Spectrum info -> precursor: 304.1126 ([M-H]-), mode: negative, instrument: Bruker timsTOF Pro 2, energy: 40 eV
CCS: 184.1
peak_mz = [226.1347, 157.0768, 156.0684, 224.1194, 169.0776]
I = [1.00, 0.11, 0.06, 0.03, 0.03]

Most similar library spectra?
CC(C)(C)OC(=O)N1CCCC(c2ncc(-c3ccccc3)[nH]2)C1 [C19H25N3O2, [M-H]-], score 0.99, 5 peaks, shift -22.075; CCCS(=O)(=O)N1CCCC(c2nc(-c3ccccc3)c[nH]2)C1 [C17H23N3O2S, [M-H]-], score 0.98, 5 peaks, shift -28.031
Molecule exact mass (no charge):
305.1198
Write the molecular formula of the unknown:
C15H19N3O2S
Label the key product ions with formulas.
226.1347 C14H16N3-; 157.0768 C10H9N2-; 156.0684 C10H8N2-
Number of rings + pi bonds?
8
Exam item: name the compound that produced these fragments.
1-methanesulfonyl-3-(4-phenyl-1H-imidazol-2-yl)piperidine
Enter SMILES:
CS(=O)(=O)N1CCCC(c2nc(-c3ccccc3)c[nH]2)C1
